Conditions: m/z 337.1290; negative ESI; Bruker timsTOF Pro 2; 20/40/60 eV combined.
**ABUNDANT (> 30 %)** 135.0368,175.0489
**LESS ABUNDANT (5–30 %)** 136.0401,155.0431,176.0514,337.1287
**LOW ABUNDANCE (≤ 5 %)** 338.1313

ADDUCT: [M-H]-
PRECURSOR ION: C16H16F3N4O-
FRAGMENTS: 175.0489 C7H6F3N2-, 155.0431 C7H5F2N2-, 135.0368 C7H4FN2-
FORMULA: C16H17F3N4O
SMILES: Cc1cc(NC(=O)NCCc2cccnc2C)cnc1C(F)(F)F
NAME: 3-[5-methyl-6-(trifluoromethyl)pyridin-3-yl]-1-[2-(2-methylpyridin-3-yl)ethyl]urea
